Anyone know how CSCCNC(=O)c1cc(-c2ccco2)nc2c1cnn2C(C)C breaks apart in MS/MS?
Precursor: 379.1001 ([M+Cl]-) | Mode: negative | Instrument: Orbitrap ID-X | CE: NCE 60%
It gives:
193.1086:19 150.1031:17 107.0612:5 93.0454:5 81.0452:5 44.9977:26 41.9981:100
